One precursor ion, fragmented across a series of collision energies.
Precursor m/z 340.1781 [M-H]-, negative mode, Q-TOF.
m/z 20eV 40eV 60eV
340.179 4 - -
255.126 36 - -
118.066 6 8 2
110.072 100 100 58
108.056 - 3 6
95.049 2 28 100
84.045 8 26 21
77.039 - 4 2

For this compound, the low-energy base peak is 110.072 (C5H8N3-) and the high-energy base peak is 95.049 (C6H7O-).
{"formula": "C18H23N5O2", "smiles": "Cc1cc(NC(=O)NC(CN2CCCC2=O)c2ccccc2)n(C)n1"}
